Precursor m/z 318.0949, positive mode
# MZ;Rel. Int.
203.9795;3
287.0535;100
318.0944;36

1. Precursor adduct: [M+H]+
2. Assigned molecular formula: C12H19N3O3S2
3. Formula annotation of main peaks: 287.0535 C11H15N2O3S2+
4. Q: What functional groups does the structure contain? amide; secondary amine; sulfonamide; pyrrolidine; thiophene
5. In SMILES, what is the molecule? CNCC1CCCN1C(=O)c1cc(S(N)(=O)=O)c(C)s1
6. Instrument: Bruker timsTOF Pro 2
7. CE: 20 eV
8. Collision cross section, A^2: 178.3
